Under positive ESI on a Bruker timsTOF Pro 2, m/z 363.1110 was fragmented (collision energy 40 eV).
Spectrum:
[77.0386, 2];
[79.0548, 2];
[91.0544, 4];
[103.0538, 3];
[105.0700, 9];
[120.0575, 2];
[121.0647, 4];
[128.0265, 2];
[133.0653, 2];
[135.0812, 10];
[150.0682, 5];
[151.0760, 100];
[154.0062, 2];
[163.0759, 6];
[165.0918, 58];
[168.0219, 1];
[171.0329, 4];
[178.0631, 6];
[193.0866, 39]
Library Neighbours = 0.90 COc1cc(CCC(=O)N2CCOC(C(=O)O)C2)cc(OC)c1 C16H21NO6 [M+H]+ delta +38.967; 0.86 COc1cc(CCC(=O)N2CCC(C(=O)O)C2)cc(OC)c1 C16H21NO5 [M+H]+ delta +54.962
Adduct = [M+H]+
Candidate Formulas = C18H19ClN2O4 (+1.1 ppm), C11H15F5N4O4 (+6.6 ppm), C11H24ClFN4O2S2 (+6.6 ppm), C12H26O8S2 (-8.8 ppm); 116 CHNOPSFCl formulas within 10 ppm
Formula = C18H19ClN2O4
Precursor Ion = C18H20ClN2O4+
Smiles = COc1cc(CCC(=O)Nc2ccc(Cl)c(C(N)=O)c2)cc(OC)c1
